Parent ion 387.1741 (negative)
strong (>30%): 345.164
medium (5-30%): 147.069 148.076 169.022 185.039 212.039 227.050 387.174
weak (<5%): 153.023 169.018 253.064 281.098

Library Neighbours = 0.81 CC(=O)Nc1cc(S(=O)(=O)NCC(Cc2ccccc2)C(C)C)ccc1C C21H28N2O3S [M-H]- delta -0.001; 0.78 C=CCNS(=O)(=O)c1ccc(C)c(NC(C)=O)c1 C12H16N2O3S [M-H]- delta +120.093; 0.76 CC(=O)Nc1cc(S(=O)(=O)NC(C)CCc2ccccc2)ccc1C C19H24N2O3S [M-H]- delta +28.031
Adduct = [M-H]-
Candidate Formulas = C17H32F3O2PS (+0.3 ppm), C15H29N6O2PS (+0.9 ppm), C21H28N2O3S (-1.8 ppm), C17H31ClF2O5 (-3.7 ppm); 96 CHNOPSFCl formulas within 10 ppm
Formula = C21H28N2O3S
Groups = amide; sulfonamide; benzene ring
Smiles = CCCC(CCc1ccccc1)NS(=O)(=O)c1ccc(C)c(NC(C)=O)c1
Instrument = Bruker timsTOF Pro 2
Collision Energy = 40 eV
Ccs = 201.7
